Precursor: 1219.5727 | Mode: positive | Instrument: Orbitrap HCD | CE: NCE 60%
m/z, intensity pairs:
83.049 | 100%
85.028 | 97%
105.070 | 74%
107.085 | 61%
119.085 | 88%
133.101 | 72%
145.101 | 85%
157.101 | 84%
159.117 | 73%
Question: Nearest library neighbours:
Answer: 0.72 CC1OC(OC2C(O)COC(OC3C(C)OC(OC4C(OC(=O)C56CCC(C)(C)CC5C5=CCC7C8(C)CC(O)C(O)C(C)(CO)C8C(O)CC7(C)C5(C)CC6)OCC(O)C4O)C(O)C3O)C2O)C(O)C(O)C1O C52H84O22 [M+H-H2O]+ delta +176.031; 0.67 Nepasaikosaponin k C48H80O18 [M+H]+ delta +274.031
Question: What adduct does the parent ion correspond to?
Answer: [M+H-H2O]+
Question: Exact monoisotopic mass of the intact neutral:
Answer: 1236.5775
Question: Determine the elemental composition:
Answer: C58H92O28
Question: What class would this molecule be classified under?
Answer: Terpene glycosides
Question: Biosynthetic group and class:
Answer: Terpenoids > Triterpenoids > Oleanane triterpenoids
Question: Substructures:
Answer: carboxylic acid, ester, alcohol, glycoside
Question: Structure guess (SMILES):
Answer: CC1OC(OC2C(O)COC(OC3C(C)OC(OC4C(OC(=O)C56CCC(C)(C)CC5C5=CCC7C8(C)CC(O)C(OC9OC(C(=O)O)C(O)C(O)C9O)C(C)(CO)C8C(O)CC7(C)C5(C)CC6)OCC(O)C4O)C(O)C3O)C2O)C(O)C(O)C1O
Question: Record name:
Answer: Butyroside C
Question: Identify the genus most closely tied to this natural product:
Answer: Mimusops
